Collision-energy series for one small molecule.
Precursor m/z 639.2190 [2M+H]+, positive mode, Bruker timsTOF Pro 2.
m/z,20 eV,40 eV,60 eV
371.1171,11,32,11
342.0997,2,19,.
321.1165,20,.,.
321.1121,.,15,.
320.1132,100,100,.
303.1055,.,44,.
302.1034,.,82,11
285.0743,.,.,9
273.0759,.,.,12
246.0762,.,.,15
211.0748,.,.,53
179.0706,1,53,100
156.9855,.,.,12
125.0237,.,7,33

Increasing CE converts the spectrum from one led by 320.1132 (C16H18NO6+) to one led by 179.0706 (C10H11O3+).
fragments	320.1132 C16H18NO6+; 302.1034 C16H16NO5+; 273.0759 C15H13O5+; 246.0762 C13H12NO4+; 179.0706 C10H11O3+; 125.0237 C6H5O3+
formula	C16H17NO6
smiles	O=C(NCc1ccc(C(=O)O)o1)c1cc(OC)c(C)c(OC)c1
